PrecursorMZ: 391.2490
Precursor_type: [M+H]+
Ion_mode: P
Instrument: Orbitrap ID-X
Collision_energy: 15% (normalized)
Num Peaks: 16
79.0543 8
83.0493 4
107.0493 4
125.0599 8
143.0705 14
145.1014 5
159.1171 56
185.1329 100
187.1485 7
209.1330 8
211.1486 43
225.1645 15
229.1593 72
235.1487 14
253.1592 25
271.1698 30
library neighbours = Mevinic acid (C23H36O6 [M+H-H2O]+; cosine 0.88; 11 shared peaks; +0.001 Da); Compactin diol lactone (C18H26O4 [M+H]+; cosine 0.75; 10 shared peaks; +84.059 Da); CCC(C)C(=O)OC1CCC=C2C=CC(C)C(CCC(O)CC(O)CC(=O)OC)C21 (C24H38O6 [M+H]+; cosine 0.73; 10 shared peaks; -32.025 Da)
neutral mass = 390.2406
formula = C23H34O5
precursor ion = C23H35O5+
np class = Polyketides / Cyclic polyketides
name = Mevastatin
smiles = CCC(C)C(=O)OC1CCC=C2C=CC(C)C(CCC3CC(O)CC(=O)O3)C21
